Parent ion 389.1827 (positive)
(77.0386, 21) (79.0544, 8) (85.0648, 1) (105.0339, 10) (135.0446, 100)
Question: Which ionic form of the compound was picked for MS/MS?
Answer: [M+H]+
Question: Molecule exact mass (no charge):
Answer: 388.1747
Question: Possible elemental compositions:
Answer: C13H30Cl2N6O3 (-0.6 ppm), C11H26ClFN8O4 (+1.2 ppm), C19H24N4O5 (+1.9 ppm); 100 CHNOPSFCl formulas within 10 ppm
Question: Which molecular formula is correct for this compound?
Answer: C19H24N4O5
Question: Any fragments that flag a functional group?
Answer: 135.0446 = methylenedioxybenzyl or methoxybenzoyl, 77.0386 = phenyl
Question: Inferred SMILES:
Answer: C(=O)(Cn1nc(C2OCCC2C)n(CC)c1=O)NCc1ccc2c(c1)OCO2
Question: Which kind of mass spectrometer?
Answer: Bruker timsTOF Pro 2
Question: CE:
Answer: 60 eV
Question: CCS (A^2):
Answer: 199.0
